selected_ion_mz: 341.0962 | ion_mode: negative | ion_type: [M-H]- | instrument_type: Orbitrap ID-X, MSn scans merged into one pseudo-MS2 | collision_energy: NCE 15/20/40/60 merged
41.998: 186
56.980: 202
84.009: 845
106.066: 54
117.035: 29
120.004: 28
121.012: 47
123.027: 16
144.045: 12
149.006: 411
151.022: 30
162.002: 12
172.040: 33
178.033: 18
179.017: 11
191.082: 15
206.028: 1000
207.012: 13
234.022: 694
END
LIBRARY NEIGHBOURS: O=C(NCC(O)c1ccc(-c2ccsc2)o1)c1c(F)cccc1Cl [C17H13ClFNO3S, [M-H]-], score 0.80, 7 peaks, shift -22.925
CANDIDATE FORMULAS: C18H18N2O3S (-1.0 ppm), C7H18ClF3N6O4 (+1.3 ppm), C12H19N6O2PS (+2.0 ppm), C11H12F6N6 (+2.1 ppm), C20H19ClO3 (+3.5 ppm); 44 CHNOPSFCl formulas within 5 ppm
FORMULA: C18H18N2O3S
PRECURSOR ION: C18H17N2O3S-
SMILES: Cc1ccccc1NC(=O)NCC(O)c1ccc(-c2ccco2)s1
